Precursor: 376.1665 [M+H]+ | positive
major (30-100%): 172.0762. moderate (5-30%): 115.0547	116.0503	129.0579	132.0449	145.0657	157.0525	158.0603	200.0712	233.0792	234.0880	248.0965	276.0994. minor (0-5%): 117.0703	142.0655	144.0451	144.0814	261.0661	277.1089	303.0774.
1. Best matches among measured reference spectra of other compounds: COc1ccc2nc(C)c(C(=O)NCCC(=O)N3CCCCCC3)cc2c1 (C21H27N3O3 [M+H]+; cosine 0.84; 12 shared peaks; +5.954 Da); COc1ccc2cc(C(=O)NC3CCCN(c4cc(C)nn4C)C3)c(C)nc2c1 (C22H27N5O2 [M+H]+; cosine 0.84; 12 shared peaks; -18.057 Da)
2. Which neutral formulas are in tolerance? C17H24F3N3OS (0.0 ppm), C16H26ClF4NO2 (+1.1 ppm), C22H21N3O3 (+2.5 ppm), C16H32Cl2FNOS (+7.1 ppm); 83 CHNOPSFCl formulas within 10 ppm
3. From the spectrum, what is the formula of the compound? C22H21N3O3
4. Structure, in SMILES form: N(C(=O)c1cccc(NC(=O)c2cc3cc(OC)ccc3nc2C)c1)C1CC1
5. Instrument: Bruker timsTOF Pro 2
6. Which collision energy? 60 eV
7. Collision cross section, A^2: 189.1
